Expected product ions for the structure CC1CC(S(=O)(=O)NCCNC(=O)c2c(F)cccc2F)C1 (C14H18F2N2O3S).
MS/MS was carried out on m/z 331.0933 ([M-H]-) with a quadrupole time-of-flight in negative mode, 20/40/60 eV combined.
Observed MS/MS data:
331.093 <7>, 217.066 <100>, 113.020 <57>, 93.015 <74>, 73.009 <6>
CCS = 175.5
